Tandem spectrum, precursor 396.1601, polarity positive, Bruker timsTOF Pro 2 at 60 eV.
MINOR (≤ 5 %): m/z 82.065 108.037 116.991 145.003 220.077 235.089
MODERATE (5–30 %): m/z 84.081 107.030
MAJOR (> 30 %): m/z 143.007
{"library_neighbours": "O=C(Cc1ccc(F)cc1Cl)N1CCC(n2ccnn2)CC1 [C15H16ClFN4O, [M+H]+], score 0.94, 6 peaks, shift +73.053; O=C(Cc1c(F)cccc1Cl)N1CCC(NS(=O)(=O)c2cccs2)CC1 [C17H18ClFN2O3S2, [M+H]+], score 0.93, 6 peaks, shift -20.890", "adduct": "[M+H]+", "candidate_formulas": "C18H23ClFN5O2 (+1.0 ppm), C11H25F4N7S2 (-5.3 ppm), C19H26FN3OS2 (+6.8 ppm), C14H18F5N7O (+8.9 ppm); 114 CHNOPSFCl formulas within 10 ppm", "formula": "C18H23ClFN5O2", "diagnostic_ions": "84.081 = tetrahydropyridinium (piperidine type)", "rdbe": "9", "smiles": "COCCN(Cc1ccc(F)cc1Cl)C(=O)c1cn(C2CCNCC2)nn1"}
